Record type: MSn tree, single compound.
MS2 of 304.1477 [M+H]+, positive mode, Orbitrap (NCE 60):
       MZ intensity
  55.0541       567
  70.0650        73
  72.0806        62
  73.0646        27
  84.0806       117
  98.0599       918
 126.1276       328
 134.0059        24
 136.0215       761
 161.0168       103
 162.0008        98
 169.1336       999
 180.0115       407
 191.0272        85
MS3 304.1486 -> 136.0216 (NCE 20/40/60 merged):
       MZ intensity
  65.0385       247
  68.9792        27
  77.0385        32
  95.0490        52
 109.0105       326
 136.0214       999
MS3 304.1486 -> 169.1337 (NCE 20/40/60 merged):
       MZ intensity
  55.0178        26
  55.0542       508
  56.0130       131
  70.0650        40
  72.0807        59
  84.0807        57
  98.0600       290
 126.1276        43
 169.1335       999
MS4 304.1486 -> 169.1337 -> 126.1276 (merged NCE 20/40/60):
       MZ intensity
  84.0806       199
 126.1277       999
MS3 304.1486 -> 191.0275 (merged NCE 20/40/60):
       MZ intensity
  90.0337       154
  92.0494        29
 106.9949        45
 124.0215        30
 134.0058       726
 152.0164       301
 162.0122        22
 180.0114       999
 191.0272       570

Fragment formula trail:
C16H22N3OS+ -(C9H16N2O)-> C7H6NS+
C16H22N3OS+ -(C7H5NS)-> C9H17N2O+ -(CHNO)-> C8H16N+
C16H22N3OS+ -(C7H15N)-> C9H7N2OS+
Question: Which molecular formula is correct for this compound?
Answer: C16H21N3OS
Question: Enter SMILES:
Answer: O=C(NCCCCN1CCCC1)c1nc2ccccc2s1
